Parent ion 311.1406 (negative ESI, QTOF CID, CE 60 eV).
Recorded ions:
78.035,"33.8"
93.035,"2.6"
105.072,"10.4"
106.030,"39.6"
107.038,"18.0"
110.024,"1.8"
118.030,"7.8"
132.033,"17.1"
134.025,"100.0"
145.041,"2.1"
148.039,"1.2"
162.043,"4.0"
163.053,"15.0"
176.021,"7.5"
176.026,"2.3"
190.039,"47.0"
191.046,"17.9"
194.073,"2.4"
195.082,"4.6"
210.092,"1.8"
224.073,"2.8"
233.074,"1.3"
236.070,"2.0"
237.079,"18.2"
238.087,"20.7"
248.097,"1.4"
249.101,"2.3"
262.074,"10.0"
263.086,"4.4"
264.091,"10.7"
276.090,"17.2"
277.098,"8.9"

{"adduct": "[M-H]-", "formula": "C18H20N2O3", "smiles": "O=C(Nc1ccc(OC)cc1C(=O)NC)c1ccc(C)cc1C"}
